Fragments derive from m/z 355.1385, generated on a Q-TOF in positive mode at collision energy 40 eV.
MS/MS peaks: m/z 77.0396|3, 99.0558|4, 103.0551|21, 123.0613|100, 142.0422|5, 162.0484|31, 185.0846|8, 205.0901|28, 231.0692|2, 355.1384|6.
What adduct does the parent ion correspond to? [M+H]+. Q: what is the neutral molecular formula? C16H17F3N4O2. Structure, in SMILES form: CC(C(=O)N1CCn2c(nn(CC(F)F)c2=O)C1)c1cccc(F)c1.
